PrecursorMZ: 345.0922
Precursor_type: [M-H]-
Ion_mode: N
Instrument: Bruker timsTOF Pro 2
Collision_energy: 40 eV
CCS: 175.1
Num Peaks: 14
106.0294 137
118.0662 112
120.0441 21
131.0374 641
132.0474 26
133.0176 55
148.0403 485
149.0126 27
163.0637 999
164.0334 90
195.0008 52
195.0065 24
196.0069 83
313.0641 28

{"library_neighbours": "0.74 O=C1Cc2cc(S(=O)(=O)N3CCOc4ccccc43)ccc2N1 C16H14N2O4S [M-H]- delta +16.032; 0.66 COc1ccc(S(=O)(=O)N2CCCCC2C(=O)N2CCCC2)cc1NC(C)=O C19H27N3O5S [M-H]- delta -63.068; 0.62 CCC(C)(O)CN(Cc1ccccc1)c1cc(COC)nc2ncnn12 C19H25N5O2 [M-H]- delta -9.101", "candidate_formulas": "C17H16ClFN4O (-0.6 ppm), C17H18N2O4S (+2.2 ppm), C15H23O5PS (-2.6 ppm), C19H16F2O4 (-6.3 ppm), C12H22ClF2N2O3P (-8.6 ppm); 94 CHNOPSFCl formulas within 10 ppm", "formula": "C17H18N2O4S", "groups": "amide, methoxy, aniline nitrogen, sulfonamide, benzene ring", "smiles": "CC(=O)Nc1ccc(S(=O)(=O)N2CCc3ccccc32)cc1OC"}
